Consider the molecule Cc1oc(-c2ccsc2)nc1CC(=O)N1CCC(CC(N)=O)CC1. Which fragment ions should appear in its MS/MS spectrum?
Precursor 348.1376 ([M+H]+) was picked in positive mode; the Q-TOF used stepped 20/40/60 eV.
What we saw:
82.065 (rel. int. 24)
83.049 (rel. int. 4)
110.006 (rel. int. 23)
110.990 (rel. int. 12)
126.092 (rel. int. 33)
143.118 (rel. int. 11)
152.071 (rel. int. 6)
169.097 (rel. int. 5)
178.033 (rel. int. 34)
206.027 (rel. int. 10)
239.140 (rel. int. 4)
348.138 (rel. int. 100)
CCS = 181.8
